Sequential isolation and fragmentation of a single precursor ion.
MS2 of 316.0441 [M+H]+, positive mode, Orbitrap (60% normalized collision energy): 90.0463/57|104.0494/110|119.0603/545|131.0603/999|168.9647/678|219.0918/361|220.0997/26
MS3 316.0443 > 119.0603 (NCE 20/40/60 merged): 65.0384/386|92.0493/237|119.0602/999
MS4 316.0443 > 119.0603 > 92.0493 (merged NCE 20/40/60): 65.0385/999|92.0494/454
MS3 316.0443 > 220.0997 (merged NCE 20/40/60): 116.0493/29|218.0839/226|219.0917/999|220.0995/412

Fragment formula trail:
C15H15BrN3+ -(C8H8BrN)-> C7H7N2+ -(CHN)-> C6H6N+
C15H15BrN3+ -(BrH3N)-> C15H12N2+
- Identify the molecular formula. C15H14BrN3
- Connectivity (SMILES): Brc1ccc(CNCc2nc3ccccc3[nH]2)cc1
- What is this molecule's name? 1H-benzimidazol-2-yl-N-(4-bromobenzyl)methanamine
